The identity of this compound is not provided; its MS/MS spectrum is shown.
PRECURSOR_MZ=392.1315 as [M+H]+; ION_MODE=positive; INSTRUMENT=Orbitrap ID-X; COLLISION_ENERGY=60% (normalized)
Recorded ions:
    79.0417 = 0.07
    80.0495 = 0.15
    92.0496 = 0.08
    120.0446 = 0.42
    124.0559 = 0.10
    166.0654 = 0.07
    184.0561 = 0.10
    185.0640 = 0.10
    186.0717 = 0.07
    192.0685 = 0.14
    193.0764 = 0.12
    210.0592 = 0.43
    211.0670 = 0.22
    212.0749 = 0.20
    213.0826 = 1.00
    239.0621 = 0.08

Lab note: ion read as [M+H]+, so M = 392.1315 - 1.0073 = 391.1242 Da.
Mass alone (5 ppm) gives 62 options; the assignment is C21H15F2N5O, error -0.6 ppm, RDBE 16.
Key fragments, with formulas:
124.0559 C7H7FN+, loss of C14H9FN4O
120.0446 C7H6NO+, loss of C14H10F2N4
92.0496 C6H6N+, loss of C15H10F2N4O
80.0495 C5H6N+, loss of C16H10F2N4O
Give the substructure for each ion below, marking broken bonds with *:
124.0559 *Nc1cccc(F)c1C
80.0495 *c1ccncc1
Structure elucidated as Cc1c(F)cccc1NC(=O)c1nnn(-c2ccccc2F)c1-c1ccncc1; its formula is C21H15F2N5O.
